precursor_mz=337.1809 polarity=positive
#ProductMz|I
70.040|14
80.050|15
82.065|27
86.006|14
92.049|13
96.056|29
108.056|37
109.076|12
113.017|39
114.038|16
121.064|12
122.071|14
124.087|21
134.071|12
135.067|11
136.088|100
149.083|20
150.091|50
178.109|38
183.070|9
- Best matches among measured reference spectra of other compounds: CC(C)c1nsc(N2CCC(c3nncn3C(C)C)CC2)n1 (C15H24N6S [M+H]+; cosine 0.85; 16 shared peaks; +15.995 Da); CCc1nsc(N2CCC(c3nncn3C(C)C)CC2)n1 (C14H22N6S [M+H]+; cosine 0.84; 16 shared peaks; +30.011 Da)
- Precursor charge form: [M+H]+
- Elemental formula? C15H24N6OS
- Identify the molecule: 1-[3-(2-methoxyethyl)-1,2,4-thiadiazol-5-yl]-4-[4-(propan-2-yl)-4H-1,2,4-triazol-3-yl]piperidine
- Molecular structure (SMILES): C(COC)c1nsc(N2CCC(c3nncn3C(C)C)CC2)n1
- Which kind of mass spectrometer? Bruker timsTOF Pro 2
- CE: 60 eV
- Collision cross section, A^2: 173.9
